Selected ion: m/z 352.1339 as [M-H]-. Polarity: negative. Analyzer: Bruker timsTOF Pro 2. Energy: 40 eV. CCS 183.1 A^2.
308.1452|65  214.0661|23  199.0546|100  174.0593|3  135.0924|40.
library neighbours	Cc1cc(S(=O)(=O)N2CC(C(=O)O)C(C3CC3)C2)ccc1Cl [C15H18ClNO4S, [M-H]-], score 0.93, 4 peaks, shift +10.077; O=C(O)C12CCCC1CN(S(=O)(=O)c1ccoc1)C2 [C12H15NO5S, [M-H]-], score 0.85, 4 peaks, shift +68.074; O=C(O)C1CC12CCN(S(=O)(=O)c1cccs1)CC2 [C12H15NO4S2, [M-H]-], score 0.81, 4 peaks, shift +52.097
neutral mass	353.1409
formula	C16H23N3O4S
precursor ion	C16H22N3O4S-
fragments	308.1452 C15H22N3O2S-, 199.0546 C8H11N2O2S-, 174.0593 C7H12NO2S-, 135.0924 C8H11N2-
groups	carboxylic acid, sulfonamide, pyrrolidine, pyrazole
smiles	Cn1nc2c(c1S(=O)(=O)N1CC(C(=O)O)C(C3CC3)C1)CCCC2
